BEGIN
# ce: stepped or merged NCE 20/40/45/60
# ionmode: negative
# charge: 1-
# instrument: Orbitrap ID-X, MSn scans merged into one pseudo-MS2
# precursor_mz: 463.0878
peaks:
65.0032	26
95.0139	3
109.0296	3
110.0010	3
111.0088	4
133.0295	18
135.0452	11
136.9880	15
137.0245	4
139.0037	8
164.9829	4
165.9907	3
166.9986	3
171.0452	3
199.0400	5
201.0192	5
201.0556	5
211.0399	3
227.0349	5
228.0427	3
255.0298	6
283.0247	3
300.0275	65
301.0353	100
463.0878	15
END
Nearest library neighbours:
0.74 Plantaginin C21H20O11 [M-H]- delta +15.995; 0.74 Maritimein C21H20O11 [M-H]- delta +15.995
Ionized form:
[M-H]-
Give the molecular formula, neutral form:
C21H20O12
Annotate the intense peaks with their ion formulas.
301.0353 C15H9O7-; 300.0275 C15H8O7-; 65.0032 C4HO-
Detected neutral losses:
C6H10O5 (an anhydrohexose) to 301.0353
To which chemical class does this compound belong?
Flavonoids
Annotated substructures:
phenol, alcohol, glycoside, benzene ring
Enter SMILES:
O=c1cc(-c2ccc(O)c(O)c2)oc2cc(OC3OC(CO)C(O)C(O)C3O)c(O)c(O)c12
Compound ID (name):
6-Hydroxyluteolin 7-glucoside
Natural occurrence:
Globularia alypum, Salvia rosmarinus, Salvia officinalis
